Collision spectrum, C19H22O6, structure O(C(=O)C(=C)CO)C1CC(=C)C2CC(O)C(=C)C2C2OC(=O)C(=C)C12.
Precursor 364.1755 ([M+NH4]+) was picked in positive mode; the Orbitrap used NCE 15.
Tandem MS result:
       mz    I(rel)
   57.070        11
  131.086        13
  171.117         9
  181.101        22
  199.112        34
  217.123        27
  227.107       100
  245.118        42
  346.165        10
